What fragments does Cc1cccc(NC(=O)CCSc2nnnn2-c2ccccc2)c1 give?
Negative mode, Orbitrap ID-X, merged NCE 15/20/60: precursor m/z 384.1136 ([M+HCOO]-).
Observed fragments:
#	ProductMz	Relative	label
1	42.009	31
2	44.998	9
3	117.046	3
4	177.024	100	C7H5N4S-
